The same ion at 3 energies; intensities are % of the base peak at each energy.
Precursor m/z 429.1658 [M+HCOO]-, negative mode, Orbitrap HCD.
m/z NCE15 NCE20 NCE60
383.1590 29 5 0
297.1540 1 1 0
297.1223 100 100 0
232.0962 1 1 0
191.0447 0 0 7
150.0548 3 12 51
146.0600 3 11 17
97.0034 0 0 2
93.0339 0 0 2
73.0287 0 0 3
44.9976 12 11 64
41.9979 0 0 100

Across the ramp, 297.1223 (C17H17N2O3-) is the base peak at the low end and 41.9979 (CNO-) at the high end.
Formula: C21H24N2O5
Smiles: COC(=O)CCNC(=O)C(Cc1ccccc1)NC(=O)c1ccc(OC)cc1
